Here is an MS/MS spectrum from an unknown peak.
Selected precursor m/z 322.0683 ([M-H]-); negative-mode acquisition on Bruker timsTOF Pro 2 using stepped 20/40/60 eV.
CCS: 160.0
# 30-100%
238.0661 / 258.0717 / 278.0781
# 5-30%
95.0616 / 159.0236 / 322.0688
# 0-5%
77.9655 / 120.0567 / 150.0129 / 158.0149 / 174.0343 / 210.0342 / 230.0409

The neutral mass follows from [M-H]- as 322.0683 + 1.0073 = 323.0756 Da.
Formula: C11H15F2N3O4S, +1.4 ppm, RDBE 5 (one of 76 candidates at 10 ppm).
So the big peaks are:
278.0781 C10H14F2N3O2S-, loss of carbon dioxide (CO2)
258.0717 C10H13FN3O2S-, loss of CHFO2
238.0661 C10H12N3O2S-, loss of CH2F2O2
159.0236 C5H7N2O2S-, loss of C6H7F2NO2
95.0616 C5H7N2-, loss of C6H7F2NO4S
The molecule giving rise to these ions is CCn1cc(S(=O)(=O)N2CCC(F)(F)C(C(=O)O)C2)cn1 (C11H15F2N3O4S).
